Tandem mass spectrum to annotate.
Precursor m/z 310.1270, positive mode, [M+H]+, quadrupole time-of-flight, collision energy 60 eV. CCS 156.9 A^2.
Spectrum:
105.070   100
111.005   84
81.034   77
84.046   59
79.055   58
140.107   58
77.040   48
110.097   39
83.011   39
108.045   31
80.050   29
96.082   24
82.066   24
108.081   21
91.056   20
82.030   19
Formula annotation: C13H18F3NO4
Which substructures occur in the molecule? ester; amide; methoxy; piperidine; trifluoromethyl
Assigned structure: COC(=O)C1CC2C(CCC(C)N2C(=O)CC(F)(F)F)O1
Compound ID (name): methyl 5-methyl-4-(3,3,3-trifluoropropanoyl)-octahydrofuro[3,2-b]pyridine-2-carboxylate
